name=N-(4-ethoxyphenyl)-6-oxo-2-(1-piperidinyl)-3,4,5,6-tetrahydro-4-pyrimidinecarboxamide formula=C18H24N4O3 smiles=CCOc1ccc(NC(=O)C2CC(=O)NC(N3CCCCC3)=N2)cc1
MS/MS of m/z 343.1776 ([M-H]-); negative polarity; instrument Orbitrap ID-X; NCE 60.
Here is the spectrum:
> 30 % | 107.0370
5–30 % | 41.0028; 41.0140; 134.0241; 136.0761; 178.0977; 180.1133
≤ 5 % | 41.9980; 95.0245; 96.0083; 204.0530; 256.1079
